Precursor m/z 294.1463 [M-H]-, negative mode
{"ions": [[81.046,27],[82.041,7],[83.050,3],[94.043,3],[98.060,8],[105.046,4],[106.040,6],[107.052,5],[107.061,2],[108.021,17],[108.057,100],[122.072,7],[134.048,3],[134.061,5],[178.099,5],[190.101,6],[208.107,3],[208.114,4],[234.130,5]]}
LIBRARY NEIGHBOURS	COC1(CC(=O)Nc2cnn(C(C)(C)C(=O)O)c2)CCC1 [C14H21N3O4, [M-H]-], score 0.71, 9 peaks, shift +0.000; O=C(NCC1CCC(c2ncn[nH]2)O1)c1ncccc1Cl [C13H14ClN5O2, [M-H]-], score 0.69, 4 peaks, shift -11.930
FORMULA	C14H21N3O4
PRECURSOR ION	C14H20N3O4-
SMILES	CC1CC(C(=O)Nc2cnn(C(C)(C)C(=O)O)c2)CCO1
INSTRUMENT	Bruker timsTOF Pro 2
COLLISION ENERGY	60 eV
CCS	173.2
